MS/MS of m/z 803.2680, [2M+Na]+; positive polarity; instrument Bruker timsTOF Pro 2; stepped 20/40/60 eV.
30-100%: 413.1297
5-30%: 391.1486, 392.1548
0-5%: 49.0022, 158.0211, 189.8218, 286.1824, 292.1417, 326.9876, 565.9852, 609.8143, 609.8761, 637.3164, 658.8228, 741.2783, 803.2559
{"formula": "C20H20F2N2O4", "precursor_ion": "C40H40F4N4NaO8+", "groups": "urea; benzene ring", "name": "1-{[6-(difluoromethoxy)-1,3-dioxaindan-5-yl]methyl}-3-(2,3-dihydro-1H-inden-1-yl)-3-methylurea", "smiles": "CN(C(=O)NCc1cc2c(cc1OC(F)F)OCO2)C1CCc2ccccc21"}
